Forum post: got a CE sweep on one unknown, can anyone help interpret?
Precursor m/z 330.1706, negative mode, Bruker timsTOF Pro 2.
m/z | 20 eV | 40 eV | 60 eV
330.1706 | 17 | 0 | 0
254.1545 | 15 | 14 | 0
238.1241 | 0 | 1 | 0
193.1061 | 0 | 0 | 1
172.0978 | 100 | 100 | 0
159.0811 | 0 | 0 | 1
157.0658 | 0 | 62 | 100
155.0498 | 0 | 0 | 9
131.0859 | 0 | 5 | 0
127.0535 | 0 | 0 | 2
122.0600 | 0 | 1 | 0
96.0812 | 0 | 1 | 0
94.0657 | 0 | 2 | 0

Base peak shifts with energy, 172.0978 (C8H14NO3-) first, then 157.0658 (C11H9O-) at the top of the ramp.
Adduct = [M-H]-
Fragments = 254.1545 C17H20NO-; 172.0978 C8H14NO3-; 157.0658 C11H9O-
Formula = C19H25NO4
Smiles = C1CN(C(=O)Cc2ccc3c(c2)CCC3)CC(COC)(C(=O)O)C1
